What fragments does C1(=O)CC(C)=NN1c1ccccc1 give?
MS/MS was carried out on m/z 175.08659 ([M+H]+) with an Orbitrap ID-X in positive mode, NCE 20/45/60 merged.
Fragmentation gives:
mass 44.04926, i 8, ann C2H6N+; mass 65.03819, i 15; mass 92.04904, i 5, ann C6H6N+; mass 95.04869, i 8; mass 106.06469, i 6, ann C7H8N+; mass 130.06477, i 6, ann C9H8N+; mass 133.07569, i 6, ann C8H9N2+; mass 175.08643, i 100, ann C10H11N2O+
